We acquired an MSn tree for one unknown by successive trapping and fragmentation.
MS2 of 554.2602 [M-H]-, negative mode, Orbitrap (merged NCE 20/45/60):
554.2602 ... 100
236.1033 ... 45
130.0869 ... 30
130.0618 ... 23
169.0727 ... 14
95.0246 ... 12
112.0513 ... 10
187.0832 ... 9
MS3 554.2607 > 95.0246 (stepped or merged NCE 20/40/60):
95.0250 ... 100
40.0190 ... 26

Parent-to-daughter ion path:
C28H36N5O7- -(C24H33N3O6)-> C4H3N2O-
MolecularFormula: C28H37N5O7. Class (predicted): Organic acids and derivatives > Carboxylic acids and derivatives > Amino acids, peptides, and analogues. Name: Leu-enkephalin. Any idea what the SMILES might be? CC(C)CC(NC(=O)C(Cc1ccccc1)NC(=O)CNC(=O)CNC(=O)C(N)Cc1ccc(O)cc1)C(=O)O. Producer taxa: Mytilus edulis.
